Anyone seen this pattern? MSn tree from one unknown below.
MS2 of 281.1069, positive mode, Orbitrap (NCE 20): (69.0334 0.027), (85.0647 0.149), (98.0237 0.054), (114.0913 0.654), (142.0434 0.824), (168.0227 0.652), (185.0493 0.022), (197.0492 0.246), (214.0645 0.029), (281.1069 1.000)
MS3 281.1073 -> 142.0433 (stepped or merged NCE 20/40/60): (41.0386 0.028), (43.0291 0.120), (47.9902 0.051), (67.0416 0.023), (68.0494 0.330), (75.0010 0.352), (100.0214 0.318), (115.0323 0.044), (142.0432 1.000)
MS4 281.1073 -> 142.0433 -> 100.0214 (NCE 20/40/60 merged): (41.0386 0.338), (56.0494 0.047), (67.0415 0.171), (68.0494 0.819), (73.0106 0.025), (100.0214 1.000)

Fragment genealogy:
C12H17N4O2S+ -(C7H9NO2)-> C5H8N3S+ -(CH2N2)-> C4H6NS+
Adduct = [M+H]+
Formula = C12H16N4O2S
Smiles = C1CC2(O)CC2CN1C(=O)Nc1nc(C2CC2)ns1
